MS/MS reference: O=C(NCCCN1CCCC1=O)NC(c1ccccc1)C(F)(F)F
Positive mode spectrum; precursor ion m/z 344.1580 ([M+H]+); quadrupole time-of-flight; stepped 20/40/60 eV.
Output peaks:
69.0336; 2 "C4H5O+" | 70.0651; 8 "C4H8N+" | 98.0603; 52 "C5H8NO+" | 109.0450; 4 | 126.0917; 57 "C7H12NO+" | 159.0419; 5 "C8H6F3+" |
169.0977; 100 "C8H13N2O2+"
Ion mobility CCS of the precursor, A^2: 178.7
